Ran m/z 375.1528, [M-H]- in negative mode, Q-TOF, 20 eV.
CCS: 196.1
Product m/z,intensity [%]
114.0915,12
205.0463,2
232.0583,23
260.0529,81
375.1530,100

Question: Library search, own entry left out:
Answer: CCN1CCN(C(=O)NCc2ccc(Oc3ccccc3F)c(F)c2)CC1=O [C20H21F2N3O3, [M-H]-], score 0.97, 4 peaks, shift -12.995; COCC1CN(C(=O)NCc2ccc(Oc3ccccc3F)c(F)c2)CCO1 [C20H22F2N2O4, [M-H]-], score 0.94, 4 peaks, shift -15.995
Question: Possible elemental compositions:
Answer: C20H22F2N2O3 (+0.6 ppm), C14H23F2N6O2P (+3.3 ppm), C18H19F3N6 (-6.0 ppm), C26H20N2O (+6.7 ppm), C28H21F (-7.1 ppm); 93 CHNOPSFCl formulas within 10 ppm
Question: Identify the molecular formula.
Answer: C20H22F2N2O3
Question: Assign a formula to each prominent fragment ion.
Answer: 260.0529 C14H8F2NO2-, 232.0583 C13H8F2NO-, 114.0915 C6H12NO-
Question: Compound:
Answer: 3-ethyl-N-{[3-fluoro-4-(2-fluorophenoxy)phenyl]methyl}morpholine-4-carboxamide
Question: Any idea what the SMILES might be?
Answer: CCC1COCCN1C(=O)NCc1ccc(Oc2ccccc2F)c(F)c1
